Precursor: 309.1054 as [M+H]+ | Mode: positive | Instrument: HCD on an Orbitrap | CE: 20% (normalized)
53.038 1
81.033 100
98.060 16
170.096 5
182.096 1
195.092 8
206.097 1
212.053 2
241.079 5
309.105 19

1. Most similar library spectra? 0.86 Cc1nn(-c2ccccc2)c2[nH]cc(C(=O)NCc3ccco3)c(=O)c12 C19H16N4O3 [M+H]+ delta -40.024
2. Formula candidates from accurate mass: C10H12N8O4 (-0.1 ppm), C18H16N2OS (-0.7 ppm), C15H14F2N2O3 (+2.8 ppm), C12H18ClF5O (+4.8 ppm); 26 CHNOPSFCl formulas within 5 ppm
3. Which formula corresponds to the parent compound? C18H16N2OS
4. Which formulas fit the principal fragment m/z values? 241.079 C14H13N2S+, 98.060 C5H8NO+, 81.033 C5H5O+
5. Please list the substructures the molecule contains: aniline nitrogen; benzene ring; furan
6. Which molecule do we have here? 1-(biphenyl-4-yl)-3-(furan-2-ylmethyl)thiourea
7. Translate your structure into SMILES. S=C(NCc1ccco1)Nc1ccc(-c2ccccc2)cc1
